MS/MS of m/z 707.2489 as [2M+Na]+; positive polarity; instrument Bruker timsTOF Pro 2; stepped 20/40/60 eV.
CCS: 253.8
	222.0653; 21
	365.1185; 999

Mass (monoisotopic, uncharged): 342.1292. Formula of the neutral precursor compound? C18H16F2N4O. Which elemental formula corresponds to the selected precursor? C36H32F4N8NaO2+. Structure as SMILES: Cc1cc(NC(=O)NCc2ccc(F)cc2F)nn1-c1ccccc1.
